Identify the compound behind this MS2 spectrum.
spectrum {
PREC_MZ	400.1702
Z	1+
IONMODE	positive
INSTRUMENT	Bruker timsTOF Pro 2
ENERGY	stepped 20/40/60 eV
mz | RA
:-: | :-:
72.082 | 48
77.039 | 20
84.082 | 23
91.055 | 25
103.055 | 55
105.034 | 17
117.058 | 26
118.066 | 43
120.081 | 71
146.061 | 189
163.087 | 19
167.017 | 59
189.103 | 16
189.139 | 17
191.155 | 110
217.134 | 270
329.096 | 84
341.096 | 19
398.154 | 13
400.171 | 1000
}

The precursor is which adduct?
[M+H]+
Formula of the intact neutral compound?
C21H25N3O3S
Q: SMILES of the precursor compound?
C1C(NC(=O)c2ccc(N3CCN(CC)CC3)cc2)c2ccccc2S1(=O)=O
